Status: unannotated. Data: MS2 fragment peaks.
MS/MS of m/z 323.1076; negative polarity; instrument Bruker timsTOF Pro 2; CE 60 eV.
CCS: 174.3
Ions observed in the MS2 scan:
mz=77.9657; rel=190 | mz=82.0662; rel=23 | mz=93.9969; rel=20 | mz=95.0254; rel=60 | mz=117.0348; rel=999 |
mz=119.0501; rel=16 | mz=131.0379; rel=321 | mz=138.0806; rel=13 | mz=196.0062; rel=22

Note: [M-H]- assumed; M = 323.1076 + 1.0073 = 324.1149 Da.
10 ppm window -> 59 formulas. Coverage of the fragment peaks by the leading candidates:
C14H18FN4O2P -0.8 ppm, 99%
C15H20N2O4S +1.5 ppm, 100%
C9H21N6O3PS +4.7 ppm, 100%
Result: C15H20N2O4S (+1.5 ppm, RDBE 7). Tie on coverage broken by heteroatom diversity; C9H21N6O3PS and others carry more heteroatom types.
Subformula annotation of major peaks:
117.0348 C8H5O-, loss of C7H14N2O3S
77.9657 NO2S-, loss of C15H19NO2
Bond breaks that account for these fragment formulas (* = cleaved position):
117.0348 *c1cc2ccccc2o1
77.9657 *NS(*)(=O)=O
So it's CNC(=O)C(CC(C)C)NS(=O)(=O)c1cc2ccccc2o1, which fits C15H20N2O4S.
Isomeric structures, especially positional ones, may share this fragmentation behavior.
